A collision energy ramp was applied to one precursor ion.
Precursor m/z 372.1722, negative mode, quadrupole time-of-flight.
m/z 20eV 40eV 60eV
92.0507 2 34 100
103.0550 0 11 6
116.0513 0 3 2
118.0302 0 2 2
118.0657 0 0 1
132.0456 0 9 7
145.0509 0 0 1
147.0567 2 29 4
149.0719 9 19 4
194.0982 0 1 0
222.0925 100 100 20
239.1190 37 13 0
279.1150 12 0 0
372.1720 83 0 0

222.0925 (C15H12NO-) dominates at low energy and 92.0507 (C6H6N-) at high energy.
adduct: [M-H]-
fragments: 279.1150 C17H15N2O2-; 239.1190 C15H15N2O-; 222.0925 C15H12NO-; 149.0719 C8H9N2O-; 147.0567 C8H7N2O-; 103.0550 C8H7-; 92.0507 C6H6N-
formula: C23H23N3O2
name: (2R)-N,3-diphenyl-2-[3-(pyridin-2-yl)propanamido]propanamide
smiles: c1cccc(NC(=O)C(Cc2ccccc2)NC(=O)CCc2ccccn2)c1
